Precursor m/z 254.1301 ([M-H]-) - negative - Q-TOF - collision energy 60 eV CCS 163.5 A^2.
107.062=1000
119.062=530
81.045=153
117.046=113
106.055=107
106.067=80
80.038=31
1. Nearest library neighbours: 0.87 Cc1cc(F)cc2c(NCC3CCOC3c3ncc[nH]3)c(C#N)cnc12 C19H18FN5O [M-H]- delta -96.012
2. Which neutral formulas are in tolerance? C15H17N3O (+0.8 ppm), C9H19F2N3O3 (-8.1 ppm), C9H22ClN3O3 (+9.4 ppm); 10 CHNOPSFCl formulas within 10 ppm
3. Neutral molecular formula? C15H17N3O
4. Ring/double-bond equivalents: 9
5. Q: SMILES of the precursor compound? Cc1ccccc1NC(=O)Cn1ccnc1C1CC1
